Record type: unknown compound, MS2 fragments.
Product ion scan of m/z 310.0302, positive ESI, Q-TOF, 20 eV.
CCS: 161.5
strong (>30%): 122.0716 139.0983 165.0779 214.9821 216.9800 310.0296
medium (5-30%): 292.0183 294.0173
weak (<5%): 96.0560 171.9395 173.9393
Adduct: [M+H]+
Formula: C11H12BrN5O
Smiles: c1c(Br)c[nH]c1C(=O)NCCNc1ncccn1
